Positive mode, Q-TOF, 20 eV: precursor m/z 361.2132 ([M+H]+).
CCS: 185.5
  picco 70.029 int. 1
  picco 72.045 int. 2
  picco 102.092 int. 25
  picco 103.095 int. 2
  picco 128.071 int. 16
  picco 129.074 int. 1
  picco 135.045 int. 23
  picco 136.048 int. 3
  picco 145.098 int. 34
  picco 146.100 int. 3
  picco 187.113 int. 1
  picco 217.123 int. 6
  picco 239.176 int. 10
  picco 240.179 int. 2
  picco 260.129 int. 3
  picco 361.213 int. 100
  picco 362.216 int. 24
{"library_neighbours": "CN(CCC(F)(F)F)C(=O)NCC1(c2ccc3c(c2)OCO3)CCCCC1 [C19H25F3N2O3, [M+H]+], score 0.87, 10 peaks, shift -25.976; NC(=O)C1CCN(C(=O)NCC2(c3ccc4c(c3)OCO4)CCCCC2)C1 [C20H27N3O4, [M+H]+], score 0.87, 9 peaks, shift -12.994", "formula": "C20H28N2O4", "smiles": "CC1COCCN1C(=O)NCC1(c2ccc3c(c2)OCO3)CCCCC1", "name": "N-{[1-(1,3-dioxaindan-5-yl)cyclohexyl]methyl}-3-methylmorpholine-4-carboxamide"}
